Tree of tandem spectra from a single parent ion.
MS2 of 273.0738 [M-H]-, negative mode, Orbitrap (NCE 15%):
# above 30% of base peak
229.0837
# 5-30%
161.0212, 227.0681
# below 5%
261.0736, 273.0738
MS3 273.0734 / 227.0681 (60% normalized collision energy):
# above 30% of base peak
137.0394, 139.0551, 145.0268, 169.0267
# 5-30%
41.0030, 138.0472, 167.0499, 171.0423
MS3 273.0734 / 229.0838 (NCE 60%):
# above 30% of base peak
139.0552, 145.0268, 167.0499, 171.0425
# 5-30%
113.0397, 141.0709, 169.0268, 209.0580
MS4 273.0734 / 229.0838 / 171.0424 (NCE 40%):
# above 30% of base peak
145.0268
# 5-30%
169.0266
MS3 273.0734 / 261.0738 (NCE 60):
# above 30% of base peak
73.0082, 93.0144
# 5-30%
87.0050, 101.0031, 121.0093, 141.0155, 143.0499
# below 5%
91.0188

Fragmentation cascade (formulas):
C13H12F3O3-, minus CH2O2 gives C12H10F3O-
C13H12F3O3-, minus CO2 gives C12H12F3O-, minus C3H6O gives C9H6F3-
C13H12F3O3-, minus C gives C12H12F3O3-
Question: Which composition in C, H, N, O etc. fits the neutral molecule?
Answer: C13H13F3O3
Question: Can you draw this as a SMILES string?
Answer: C1CC(C(=O)O)(c2cccc(C(F)(F)F)c2)CCO1
